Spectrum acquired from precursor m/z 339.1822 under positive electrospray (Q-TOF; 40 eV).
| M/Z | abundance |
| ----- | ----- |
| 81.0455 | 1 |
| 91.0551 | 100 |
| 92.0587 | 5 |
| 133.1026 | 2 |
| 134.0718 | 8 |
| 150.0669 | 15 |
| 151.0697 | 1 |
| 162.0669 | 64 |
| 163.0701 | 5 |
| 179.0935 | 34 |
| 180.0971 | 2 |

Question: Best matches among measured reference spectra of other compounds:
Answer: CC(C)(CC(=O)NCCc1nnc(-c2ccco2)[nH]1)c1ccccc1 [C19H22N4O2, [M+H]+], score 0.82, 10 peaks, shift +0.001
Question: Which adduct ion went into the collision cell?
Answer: [M+H]+
Question: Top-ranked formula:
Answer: C19H22N4O2
Question: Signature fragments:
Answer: 91.0551 = benzyl/tropylium
Question: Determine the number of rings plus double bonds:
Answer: 11
Question: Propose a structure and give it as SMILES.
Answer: CCCC(C(=O)NCCc1nnc(-c2ccco2)[nH]1)c1ccccc1
